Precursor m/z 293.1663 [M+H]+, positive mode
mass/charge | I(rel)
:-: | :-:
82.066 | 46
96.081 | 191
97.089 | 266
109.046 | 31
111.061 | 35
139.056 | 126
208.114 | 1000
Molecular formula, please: C16H21FN2O2
Which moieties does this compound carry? amide; tertiary amine; benzene ring; pyrrolidine; aryl fluoride
Output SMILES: C(COc1cccc(F)c1)N1CCCC1C(=O)NC1CC1
Instrument: Bruker timsTOF Pro 2
CE: 40 eV
CCS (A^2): 168.7
